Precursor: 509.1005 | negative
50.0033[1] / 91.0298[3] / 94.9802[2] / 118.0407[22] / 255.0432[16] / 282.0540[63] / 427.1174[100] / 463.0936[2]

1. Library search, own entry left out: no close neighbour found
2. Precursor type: [M+HCOO]-
3. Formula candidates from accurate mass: C14H22Cl2N10O2S (-0.4 ppm), C16H23F2N6O2PS2 (-1.4 ppm), C22H18Cl2N8 (-1.8 ppm); 207 CHNOPSFCl formulas within 5 ppm
4. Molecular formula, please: C22H18Cl2N8
5. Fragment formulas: 427.1174 C22H16ClN8-; 118.0407 C6H4N3-; 91.0298 C5H3N2-
6. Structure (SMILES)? Cc1cnc(-c2cnc(NCCNc3ccc(C#N)cn3)nc2-c2ccc(Cl)cc2Cl)[nH]1
7. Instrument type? Orbitrap ID-X, MSn scans merged into one pseudo-MS2
8. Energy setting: NCE 15/20/40/60 merged
